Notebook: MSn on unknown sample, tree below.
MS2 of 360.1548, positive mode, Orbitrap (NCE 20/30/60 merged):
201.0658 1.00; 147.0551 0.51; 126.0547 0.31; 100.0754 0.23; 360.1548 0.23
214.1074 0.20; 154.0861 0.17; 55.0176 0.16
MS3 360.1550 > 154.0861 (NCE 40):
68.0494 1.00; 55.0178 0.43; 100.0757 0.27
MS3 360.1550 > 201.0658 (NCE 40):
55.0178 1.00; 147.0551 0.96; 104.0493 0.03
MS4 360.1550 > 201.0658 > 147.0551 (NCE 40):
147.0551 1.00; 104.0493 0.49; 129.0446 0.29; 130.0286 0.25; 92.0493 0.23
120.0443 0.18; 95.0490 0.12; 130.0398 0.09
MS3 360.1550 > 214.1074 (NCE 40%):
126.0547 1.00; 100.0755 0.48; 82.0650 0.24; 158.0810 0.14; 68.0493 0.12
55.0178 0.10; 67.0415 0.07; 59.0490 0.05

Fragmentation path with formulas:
C18H22N3O5+ -(C10H10N2O3)-> C8H12NO2+
C18H22N3O5+ -(C7H13NO3)-> C11H9N2O2+ -(C3H2O)-> C8H7N2O+
C18H22N3O5+ -(C8H6N2O)-> C10H16NO4+
- PRECURSOR_TYPE: [M+H]+
- Formula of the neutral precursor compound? C18H21N3O5
- SMILES: COC(=O)C1CC(OC)CN1C(=O)CCn1cnc2ccccc2c1=O
